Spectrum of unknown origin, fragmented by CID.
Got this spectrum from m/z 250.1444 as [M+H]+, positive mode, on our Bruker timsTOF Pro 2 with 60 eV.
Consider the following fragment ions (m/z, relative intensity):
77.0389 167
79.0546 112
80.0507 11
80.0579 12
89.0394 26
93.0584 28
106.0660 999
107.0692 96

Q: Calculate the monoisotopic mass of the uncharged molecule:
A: 249.1365
Q: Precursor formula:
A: C14H20NO3+
Q: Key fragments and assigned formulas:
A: 106.0660 C7H8N+, 79.0546 C6H7+, 77.0389 C6H5+
Q: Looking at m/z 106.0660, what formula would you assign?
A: C7H8N+
Q: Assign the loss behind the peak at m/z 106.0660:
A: C7H12O3
Q: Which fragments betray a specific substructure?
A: 77.0389 = phenyl
Q: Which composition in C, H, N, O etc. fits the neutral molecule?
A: C14H19NO3
Q: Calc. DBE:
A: 6
Q: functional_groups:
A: carboxylic acid, amide, benzene ring
Q: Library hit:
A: 2-[4-(3,3-dimethylbutanamido)phenyl]acetic acid
Q: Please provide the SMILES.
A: CC(C)(C)CC(=O)Nc1ccc(CC(=O)O)cc1
